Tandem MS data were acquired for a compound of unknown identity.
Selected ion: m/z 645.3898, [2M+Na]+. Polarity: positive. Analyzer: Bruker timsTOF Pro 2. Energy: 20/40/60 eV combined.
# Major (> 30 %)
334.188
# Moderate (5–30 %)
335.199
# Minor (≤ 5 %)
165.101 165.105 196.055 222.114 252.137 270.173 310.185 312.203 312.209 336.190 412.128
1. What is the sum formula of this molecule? C19H25N3O
2. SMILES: CCN(CC)C(=O)CN1CC=C(c2c[nH]c3ccccc23)CC1
